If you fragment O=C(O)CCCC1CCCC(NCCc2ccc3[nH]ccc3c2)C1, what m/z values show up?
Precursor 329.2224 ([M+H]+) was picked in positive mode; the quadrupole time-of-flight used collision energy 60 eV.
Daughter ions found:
strong (>30%): 144.081 117.070 143.073
medium (5-30%): 115.054 127.054 91.054 117.057 105.069
weak (<5%): 142.065 103.054 116.050
Ion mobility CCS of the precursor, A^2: 175.1
